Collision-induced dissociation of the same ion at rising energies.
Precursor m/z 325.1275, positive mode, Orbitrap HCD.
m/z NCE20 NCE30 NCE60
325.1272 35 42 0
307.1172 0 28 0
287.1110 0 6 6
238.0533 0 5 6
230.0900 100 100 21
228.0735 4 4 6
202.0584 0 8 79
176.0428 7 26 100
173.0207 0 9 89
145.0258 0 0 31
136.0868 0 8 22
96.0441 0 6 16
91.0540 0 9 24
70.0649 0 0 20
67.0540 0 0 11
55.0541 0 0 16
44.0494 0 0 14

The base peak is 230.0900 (C10H11F3N3+) when the collision energy is low and 176.0428 (C6H5F3N3+) when it is high.
adduct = [M+H]+
fragments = 307.1172 C15H14F3N4+, 230.0900 C10H11F3N3+, 202.0584 C8H7F3N3+, 176.0428 C6H5F3N3+, 136.0868 C7H10N3+, 96.0441 C5H6NO+, 70.0649 C4H8N+, 67.0540 C5H7+
formula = C15H15F3N4O
smiles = FC(F)(F)c1ccnc(N2CCC(COc3ccccn3)C2)n1
